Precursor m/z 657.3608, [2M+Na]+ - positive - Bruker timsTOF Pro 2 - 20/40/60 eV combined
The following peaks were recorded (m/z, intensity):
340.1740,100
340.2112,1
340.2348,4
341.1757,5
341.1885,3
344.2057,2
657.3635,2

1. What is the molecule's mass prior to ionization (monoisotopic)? 317.1852
2. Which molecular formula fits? C16H23N5O2
3. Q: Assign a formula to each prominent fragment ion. 340.1740 C16H23N5NaO2+
